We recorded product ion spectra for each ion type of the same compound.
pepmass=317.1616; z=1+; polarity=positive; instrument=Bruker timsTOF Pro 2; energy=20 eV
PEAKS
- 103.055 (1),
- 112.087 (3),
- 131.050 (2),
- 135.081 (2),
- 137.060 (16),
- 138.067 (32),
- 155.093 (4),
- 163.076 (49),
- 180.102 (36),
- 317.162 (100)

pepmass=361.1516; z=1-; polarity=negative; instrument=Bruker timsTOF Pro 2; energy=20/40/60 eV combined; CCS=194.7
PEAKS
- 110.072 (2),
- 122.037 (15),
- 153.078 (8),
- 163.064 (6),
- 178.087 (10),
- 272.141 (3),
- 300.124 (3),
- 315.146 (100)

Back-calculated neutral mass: 316.1543 from 317.1616 as [M+H]+, 316.1534 from 361.1516 as [M+HCOO]-.
MolecularFormula: C16H20N4O3
Which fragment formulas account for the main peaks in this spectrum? from the [M+H]+ precursor, 180.102 C10H14NO2+; 163.076 C10H11O2+; 155.093 C6H11N4O+; 138.067 C6H8N3O+; 137.060 C8H9O2+
Structure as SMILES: CCn1cc(NC(=O)NC2COc3c(cccc3OC)C2)cn1
Common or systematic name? 3-(1-ethyl-1H-pyrazol-4-yl)-1-(8-methoxy-3,4-dihydro-2H-1-benzopyran-3-yl)urea
